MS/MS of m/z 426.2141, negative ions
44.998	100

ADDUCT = [M+HCOO]-
CANDIDATE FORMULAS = C21H27N5O2 (-1.5 ppm), C20H31NO6 (+2.0 ppm), C14H32N5O5P (+4.7 ppm); 20 CHNOPSFCl formulas within 5 ppm
FORMULA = C21H27N5O2
SMILES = Cc1nnc2n1CCN(C(=O)C1Cc3ccccc3CN1C(=O)CC(C)C)C2
INSTRUMENT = Orbitrap ID-X
COLLISION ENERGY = NCE 60%
